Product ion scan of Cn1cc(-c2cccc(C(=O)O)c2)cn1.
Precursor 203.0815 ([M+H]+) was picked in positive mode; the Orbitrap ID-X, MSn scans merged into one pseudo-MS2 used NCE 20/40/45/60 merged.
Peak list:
42.034 (6), 89.039 (10, C7H5+), 90.046 (7), 91.054 (15), 117.057 (19), 130.065 (11), 132.081 (8), 203.081 (100, C11H11N2O2+)
